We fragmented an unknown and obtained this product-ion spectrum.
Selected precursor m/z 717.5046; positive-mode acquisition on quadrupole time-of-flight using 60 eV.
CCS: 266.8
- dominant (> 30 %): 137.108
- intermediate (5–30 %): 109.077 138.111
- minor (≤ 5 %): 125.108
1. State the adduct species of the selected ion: [2M+H]+
2. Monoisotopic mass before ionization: 358.2481
3. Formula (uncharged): C19H30N6O
4. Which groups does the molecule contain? lactam; secondary amine; pyrazole
5. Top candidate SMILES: CCn1nc(C)c(CNCC2CCC(=O)N(C)C2c2cnn(C)c2)c1C
